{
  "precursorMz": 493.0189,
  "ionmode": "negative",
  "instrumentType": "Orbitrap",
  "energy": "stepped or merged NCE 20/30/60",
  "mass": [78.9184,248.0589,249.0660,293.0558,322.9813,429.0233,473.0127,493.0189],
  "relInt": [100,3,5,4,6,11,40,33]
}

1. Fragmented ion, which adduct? [M-H]-
2. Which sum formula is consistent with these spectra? C24H16BrFN2O4
3. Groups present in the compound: carboxylic acid, amide, benzene ring, aryl fluoride, aryl bromide
4. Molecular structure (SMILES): O=C(O)Cc1ccc2oc(-c3ccc(NC(=O)C=Cc4ccc(Br)cc4)c(F)c3)nc2c1
